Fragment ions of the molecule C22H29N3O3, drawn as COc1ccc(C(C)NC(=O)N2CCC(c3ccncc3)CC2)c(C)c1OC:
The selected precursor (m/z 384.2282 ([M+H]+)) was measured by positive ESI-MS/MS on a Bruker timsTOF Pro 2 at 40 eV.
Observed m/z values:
[179.107, 100.0](C11H15O2+) [189.103, 19.1](C11H13N2O+) [163.124, 18.2](C10H15N2+) [164.084, 8.9] [146.097, 3.1](C10H12N+) [80.050, 2.7](C5H6N+) [206.129, 2.5](C11H16N3O+) [119.086, 2.2](C9H11+)
CCS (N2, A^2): 182.4
